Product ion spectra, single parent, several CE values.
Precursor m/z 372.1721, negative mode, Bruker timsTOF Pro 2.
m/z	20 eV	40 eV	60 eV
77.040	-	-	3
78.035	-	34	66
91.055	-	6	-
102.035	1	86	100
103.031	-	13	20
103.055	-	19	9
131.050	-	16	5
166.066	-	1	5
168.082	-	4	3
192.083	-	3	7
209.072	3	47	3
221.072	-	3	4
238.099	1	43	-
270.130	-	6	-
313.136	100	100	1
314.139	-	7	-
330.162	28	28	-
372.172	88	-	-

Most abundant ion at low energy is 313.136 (C21H17N2O-); at high energy it is 102.035 (C7H4N-).
{"adduct": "[M-H]-", "fragments": "330.162 C21H20N3O-, 313.136 C21H17N2O-, 238.099 C14H12N3O-, 209.072 C13H9N2O-, 131.050 C9H7O-, 103.055 C8H7-, 103.031 C6H3N2-, 102.035 C7H4N-", "formula": "C23H23N3O2", "smiles": "CC(=O)NC(Cc1ccccc1)C(=O)NC(c1ccccc1)c1cccnc1", "name": "(2S)-2-acetamido-3-phenyl-N-[phenyl(pyridin-3-yl)methyl]propanamide"}
